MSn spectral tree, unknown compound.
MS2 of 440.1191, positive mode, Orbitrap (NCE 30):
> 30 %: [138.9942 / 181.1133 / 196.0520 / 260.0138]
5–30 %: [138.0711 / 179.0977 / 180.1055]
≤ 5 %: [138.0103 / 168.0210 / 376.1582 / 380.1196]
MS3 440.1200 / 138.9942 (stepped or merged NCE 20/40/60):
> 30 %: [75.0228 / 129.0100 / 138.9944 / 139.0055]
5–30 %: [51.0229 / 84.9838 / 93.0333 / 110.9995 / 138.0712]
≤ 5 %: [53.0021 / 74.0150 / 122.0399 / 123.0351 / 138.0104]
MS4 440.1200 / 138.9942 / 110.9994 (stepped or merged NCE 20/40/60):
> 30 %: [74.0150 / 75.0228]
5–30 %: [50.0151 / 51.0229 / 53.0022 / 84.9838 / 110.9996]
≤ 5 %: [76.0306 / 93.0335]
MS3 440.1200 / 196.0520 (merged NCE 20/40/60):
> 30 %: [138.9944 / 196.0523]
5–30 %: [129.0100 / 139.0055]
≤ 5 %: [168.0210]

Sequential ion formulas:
C20H24ClFN3O3S+, minus C13H20FN3O2S gives C7H4ClO+, minus CO gives C6H4Cl+
C20H24ClFN3O3S+, minus C10H13FN2O2S gives C10H11ClNO+
Q: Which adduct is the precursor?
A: [M+H]+
Q: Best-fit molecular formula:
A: C20H23ClFN3O3S
Q: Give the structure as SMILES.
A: O=C(NCCCS(=O)(=O)N1CCN(c2ccc(F)cc2)CC1)c1ccc(Cl)cc1
